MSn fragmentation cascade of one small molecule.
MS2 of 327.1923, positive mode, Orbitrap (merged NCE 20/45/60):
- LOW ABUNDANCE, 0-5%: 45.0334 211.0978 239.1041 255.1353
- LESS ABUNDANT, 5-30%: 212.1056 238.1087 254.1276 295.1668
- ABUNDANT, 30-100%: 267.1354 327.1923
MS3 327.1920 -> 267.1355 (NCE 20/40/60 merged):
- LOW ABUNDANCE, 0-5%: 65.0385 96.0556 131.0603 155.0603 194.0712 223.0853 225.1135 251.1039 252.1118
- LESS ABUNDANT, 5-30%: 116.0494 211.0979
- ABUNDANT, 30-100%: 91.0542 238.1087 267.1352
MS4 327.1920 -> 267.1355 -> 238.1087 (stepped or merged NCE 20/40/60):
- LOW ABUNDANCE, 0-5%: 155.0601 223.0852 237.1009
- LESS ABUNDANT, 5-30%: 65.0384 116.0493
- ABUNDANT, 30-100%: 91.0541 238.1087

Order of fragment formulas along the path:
C17H23N6O+ -(C3H8O)-> C14H15N6+ -(CH3N)-> C13H12N5+
ADDUCT	[M+H]+
FORMULA	C17H22N6O
SMILES	COCCCNc1nc(Nc2ccccc2C)c2cnn(C)c2n1
